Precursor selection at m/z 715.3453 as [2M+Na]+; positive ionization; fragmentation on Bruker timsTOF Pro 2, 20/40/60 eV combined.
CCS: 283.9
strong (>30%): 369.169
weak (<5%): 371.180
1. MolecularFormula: C21H22N4O
